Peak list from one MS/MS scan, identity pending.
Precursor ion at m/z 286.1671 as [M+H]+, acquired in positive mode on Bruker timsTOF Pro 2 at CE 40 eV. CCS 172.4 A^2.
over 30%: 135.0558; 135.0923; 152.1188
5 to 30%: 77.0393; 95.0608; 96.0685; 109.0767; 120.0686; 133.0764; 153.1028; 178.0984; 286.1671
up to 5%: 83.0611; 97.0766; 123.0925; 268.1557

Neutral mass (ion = [M+H]+): 286.1671 - 1.0073 = 285.1598 Da.
14 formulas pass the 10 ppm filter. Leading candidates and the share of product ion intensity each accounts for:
C12H20FN5O2 -1.0 ppm, 97%
C7H21ClFN9 +2.0 ppm, 80%
C13H24N3O2P -2.8 ppm, 99%
C15H19N5O +3.0 ppm, 97%
C12H23N5OS -8.8 ppm, 97%
Equal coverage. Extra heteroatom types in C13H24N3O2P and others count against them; C15H19N5O stands (+3.0 ppm, RDBE 9).
How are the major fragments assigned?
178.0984 C9H12N3O+, loss of C6H8N2
152.1188 C8H14N3+, loss of C7H6N2O
135.0923 C8H11N2+, loss of C7H9N3O
135.0558 C7H7N2O+, loss of C8H13N3
133.0764 C8H9N2+, loss of C7H11N3O
120.0686 C7H8N2+, loss of C8H12N3O
109.0767 C6H9N2+, loss of C9H11N3O
96.0685 C5H8N2+, loss of C10H12N3O
95.0608 C5H7N2+, loss of C10H13N3O
Give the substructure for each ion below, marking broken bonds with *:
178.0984 *C(=O)NC1CCc2nc(C)cn2C1
152.1188 *NC1CCc2nc(C)cn2C1
135.0923 *C1CCc2nc(C)cn2C1
135.0558 *C(=O)c1cc(C2CC2)[nH]n1
Solution: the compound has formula C15H19N5O and SMILES O=C(NC1CCc2nc(C)cn2C1)c1cc(C2CC2)[nH]n1.
